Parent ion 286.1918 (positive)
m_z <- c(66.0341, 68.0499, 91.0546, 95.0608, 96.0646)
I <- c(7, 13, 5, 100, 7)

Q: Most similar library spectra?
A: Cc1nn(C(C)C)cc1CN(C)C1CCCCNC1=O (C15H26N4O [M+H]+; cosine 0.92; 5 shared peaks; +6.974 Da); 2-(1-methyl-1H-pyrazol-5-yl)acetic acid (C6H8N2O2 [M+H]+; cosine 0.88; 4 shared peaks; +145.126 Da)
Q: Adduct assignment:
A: [M+H]+
Q: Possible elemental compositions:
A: C17H23N3O (+1.4 ppm), C12H23F4N3 (+6.0 ppm), C11H25F2N3O3 (-6.6 ppm), C10H20FN9 (+6.9 ppm); 10 CHNOPSFCl formulas within 10 ppm
Q: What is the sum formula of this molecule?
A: C17H23N3O
Q: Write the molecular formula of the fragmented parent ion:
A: C17H24N3O+
Q: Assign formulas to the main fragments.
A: 95.0608 C5H7N2+; 68.0499 C4H6N+; 66.0341 C4H4N+
Q: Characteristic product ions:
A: 91.0546 = benzyl/tropylium
Q: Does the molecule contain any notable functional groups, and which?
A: secondary amine, benzene ring, pyrazole
Q: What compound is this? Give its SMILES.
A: Cc1n[nH]cc1CNCC1CCCOC1c1ccccc1
Q: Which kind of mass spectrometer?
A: Bruker timsTOF Pro 2
Q: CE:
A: 60 eV
Q: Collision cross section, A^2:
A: 166.5
